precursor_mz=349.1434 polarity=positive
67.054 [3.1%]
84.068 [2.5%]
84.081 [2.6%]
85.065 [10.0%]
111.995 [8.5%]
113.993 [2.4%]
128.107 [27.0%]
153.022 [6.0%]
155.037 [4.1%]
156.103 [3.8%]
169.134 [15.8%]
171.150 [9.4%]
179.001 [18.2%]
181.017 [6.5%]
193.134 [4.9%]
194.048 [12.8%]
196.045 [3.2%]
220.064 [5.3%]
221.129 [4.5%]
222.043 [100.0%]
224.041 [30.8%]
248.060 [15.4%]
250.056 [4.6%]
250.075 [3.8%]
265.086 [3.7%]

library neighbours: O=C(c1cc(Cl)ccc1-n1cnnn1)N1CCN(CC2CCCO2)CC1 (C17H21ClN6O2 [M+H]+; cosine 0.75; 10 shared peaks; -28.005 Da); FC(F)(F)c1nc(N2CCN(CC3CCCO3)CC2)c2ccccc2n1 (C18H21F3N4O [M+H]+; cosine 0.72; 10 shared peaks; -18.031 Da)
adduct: [M+H]+
formula: C17H21ClN4O2
fragments: 222.043 C10H9ClN3O+; 179.001 C8H4ClN2O+; 128.107 C7H14NO+
smiles: O=c1cc(N2CCN(CC3CCCO3)CC2)nc2ccc(Cl)cn12
instrument: Bruker timsTOF Pro 2
collision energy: 40 eV
ccs: 188.8
